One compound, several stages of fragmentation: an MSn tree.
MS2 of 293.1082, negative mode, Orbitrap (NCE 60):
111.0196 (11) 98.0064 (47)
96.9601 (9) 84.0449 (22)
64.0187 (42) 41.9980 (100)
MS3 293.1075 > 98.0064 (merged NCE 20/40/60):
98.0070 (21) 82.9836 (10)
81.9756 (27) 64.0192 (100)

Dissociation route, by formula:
C13H17N4O2S- -(C9H13N3O2)-> C4H4NS-
Name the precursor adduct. [M-H]-. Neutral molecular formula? C13H18N4O2S. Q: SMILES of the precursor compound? O=C(Nc1c(C)noc1CC)NC(C)c1ncc(C)s1.
